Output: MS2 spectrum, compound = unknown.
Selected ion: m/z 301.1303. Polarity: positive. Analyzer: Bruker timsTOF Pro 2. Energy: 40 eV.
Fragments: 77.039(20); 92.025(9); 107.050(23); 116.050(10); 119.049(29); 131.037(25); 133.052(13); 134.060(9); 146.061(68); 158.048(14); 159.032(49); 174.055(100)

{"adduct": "[M+H]+", "precursor_ion": "C15H17N4O3+", "fragments": "159.032 C7H3N4O+, 131.037 C6H3N4+, 107.050 C7H7O+", "formula": "C15H16N4O3", "smiles": "COc1cccc(-n2cc(C(=O)N3C4COCC3C4)nn2)c1"}
